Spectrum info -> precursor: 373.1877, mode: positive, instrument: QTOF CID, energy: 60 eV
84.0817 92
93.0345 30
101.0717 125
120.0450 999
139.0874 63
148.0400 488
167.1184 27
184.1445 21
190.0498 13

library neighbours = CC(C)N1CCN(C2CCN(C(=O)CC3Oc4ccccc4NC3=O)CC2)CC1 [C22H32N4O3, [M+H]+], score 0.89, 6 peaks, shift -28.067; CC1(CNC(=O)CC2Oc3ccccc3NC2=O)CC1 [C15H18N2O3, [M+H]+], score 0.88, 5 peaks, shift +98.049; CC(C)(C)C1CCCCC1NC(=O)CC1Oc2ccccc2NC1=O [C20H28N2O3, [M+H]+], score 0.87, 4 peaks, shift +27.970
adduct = [M+H]+
candidate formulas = C19H24N4O4 (+1.8 ppm), C17H29N2O5P (-2.6 ppm), C24H24N2O2 (-9.0 ppm); 73 CHNOPSFCl formulas within 10 ppm
formula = C19H24N4O4
fragments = 148.0400 C8H6NO2+, 120.0450 C7H6NO+, 101.0717 C4H9N2O+
diagnostic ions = 84.0817 = tetrahydropyridinium (piperidine type)
groups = amide, lactam, urea, benzene ring, piperidine
smiles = O=C1Nc2ccccc2OC1CC(=O)N1CCC(N2CCCNC2=O)CC1
